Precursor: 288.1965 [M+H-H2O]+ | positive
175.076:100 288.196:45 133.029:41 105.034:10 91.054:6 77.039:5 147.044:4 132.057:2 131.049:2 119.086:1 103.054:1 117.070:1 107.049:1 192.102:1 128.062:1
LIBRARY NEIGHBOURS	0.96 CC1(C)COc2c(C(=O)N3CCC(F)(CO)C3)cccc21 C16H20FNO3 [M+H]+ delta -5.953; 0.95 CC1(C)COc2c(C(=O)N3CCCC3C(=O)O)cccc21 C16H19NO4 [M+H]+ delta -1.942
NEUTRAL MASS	305.1991
FORMULA	C18H27NO3
SMILES	CC(C)C(NC(=O)c1cccc2c1OCC2(C)C)C(C)(C)O
INSTRUMENT	Bruker timsTOF Pro 2
COLLISION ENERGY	stepped 20/40/60 eV
CCS	171.5
